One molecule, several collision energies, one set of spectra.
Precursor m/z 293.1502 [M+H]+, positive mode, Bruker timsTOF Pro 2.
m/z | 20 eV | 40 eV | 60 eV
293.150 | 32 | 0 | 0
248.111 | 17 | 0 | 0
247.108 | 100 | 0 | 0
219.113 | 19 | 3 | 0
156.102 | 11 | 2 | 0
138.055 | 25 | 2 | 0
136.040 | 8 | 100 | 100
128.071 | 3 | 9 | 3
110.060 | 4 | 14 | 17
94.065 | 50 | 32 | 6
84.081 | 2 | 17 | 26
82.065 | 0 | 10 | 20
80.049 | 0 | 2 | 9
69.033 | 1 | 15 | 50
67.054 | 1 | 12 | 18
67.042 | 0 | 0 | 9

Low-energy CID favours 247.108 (C13H15N2O3+), whereas high-energy CID favours 136.040 (C7H6NO2+).
Q: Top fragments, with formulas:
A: 247.108 C13H15N2O3+, 219.113 C12H15N2O2+, 156.102 C8H14NO2+, 138.055 C7H8NO2+, 136.040 C7H6NO2+, 110.060 C6H8NO+, 94.065 C6H8N+, 84.081 C5H10N+
Q: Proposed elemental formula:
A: C15H20N2O4
Q: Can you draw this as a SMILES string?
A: CCOC(=O)C1CCCN(C(=O)c2cc(C3CC3)on2)C1
